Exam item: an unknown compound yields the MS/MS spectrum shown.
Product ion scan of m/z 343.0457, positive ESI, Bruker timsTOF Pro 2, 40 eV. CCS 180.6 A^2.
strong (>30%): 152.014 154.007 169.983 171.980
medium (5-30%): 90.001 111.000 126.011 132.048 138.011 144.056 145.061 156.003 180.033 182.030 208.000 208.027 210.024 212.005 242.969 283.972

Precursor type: [M+H]+. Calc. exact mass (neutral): 342.0376. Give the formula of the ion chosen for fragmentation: C13H16ClN4OS2+. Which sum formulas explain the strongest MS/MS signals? 283.972 C10H7ClN3OS2+, 126.011 C6H5ClN+, 90.001 C2H4NOS+. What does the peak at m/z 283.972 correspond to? C10H7ClN3OS2+. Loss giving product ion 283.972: C3H9N. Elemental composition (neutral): C13H15ClN4OS2. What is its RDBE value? 8. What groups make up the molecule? amide, aniline nitrogen, thioether, benzene ring, aryl chloride. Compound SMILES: c1ccc(Nc2nnc(SCC(=O)NC(C)C)s2)c(Cl)c1.
